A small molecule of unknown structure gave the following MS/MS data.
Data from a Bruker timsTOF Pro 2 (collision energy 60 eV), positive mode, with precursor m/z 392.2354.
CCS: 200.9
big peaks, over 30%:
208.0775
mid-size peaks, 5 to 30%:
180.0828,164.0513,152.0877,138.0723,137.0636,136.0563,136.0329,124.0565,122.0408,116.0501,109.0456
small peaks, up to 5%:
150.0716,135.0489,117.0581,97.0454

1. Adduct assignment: [M+H]+
2. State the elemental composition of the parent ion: C21H31FN3O3+
3. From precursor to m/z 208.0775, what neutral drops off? C10H20N2O
4. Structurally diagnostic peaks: 109.0456 = fluorobenzyl
5. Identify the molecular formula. C21H30FN3O3
6. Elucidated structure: CC(C)N(C)C(=O)C1CCN(C(=O)c2ccc(N3CCOCC3)c(F)c2)CC1
